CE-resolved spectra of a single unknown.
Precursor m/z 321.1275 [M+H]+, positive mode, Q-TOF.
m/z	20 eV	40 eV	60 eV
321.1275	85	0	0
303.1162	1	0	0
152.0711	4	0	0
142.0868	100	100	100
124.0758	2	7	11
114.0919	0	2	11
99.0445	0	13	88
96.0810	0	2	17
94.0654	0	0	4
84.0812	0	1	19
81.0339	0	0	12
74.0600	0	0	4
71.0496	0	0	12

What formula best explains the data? C16H20N2O3S
Name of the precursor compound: 1-[2-(3,4-dihydro-2H-1,4-benzothiazin-4-yl)-2-oxoethyl]piperidine-3-carboxylic acid
Putative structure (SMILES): O=C(O)C1CCCN(CC(=O)N2CCSc3ccccc32)C1
